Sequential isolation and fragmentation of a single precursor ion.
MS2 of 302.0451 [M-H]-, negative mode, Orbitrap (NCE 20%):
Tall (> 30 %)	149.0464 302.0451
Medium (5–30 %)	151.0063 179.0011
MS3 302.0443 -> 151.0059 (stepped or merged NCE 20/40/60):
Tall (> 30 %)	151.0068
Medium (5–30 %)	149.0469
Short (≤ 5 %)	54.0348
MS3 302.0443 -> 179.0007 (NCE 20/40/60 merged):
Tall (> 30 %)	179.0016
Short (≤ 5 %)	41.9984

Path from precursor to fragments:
C13H9ClN5O2- -(C6H5N3O2)-> C7H4ClN2-
C13H9ClN5O2- -(C5H5N3O)-> C8H4ClN2O-
{"formula": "C13H10ClN5O2", "smiles": "Cn1nccc1C(=O)Nc1nnc(-c2ccccc2Cl)o1"}
